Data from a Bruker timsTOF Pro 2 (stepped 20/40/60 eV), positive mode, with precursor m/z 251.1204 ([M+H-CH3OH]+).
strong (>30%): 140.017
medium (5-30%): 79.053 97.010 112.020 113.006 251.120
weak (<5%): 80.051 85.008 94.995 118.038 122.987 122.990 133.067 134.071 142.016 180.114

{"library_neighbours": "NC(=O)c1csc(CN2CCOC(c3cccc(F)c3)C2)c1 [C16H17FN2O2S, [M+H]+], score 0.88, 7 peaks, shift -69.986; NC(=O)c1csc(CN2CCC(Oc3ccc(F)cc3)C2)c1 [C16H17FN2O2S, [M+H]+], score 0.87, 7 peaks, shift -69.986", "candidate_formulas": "C13H24ClFO3 (-1.6 ppm), C14H22N2O2S (-3.1 ppm), C9H17F3N6O (-8.0 ppm); 24 CHNOPSFCl formulas within 10 ppm", "formula": "C14H22N2O2S", "fragments": "140.017 C6H6NOS+; 113.006 C5H5OS+; 97.010 C5H5S+; 94.995 C5H3S+; 79.053 C6H7+", "smiles": "COC1CCCCCC1NCc1cc(C(N)=O)cs1"}
